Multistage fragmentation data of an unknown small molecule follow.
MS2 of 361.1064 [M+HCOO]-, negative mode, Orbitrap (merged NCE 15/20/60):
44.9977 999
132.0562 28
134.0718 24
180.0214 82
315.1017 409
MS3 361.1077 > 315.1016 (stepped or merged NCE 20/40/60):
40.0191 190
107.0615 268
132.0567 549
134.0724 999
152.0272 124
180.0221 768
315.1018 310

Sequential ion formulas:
C17H18ClN4O3- -(CH2O2)-> C16H16ClN4O-
Q: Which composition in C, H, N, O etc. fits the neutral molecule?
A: C16H17ClN4O
Q: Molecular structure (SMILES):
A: CC(NC(=O)N1CCc2nccnc2C1)c1cccc(Cl)c1
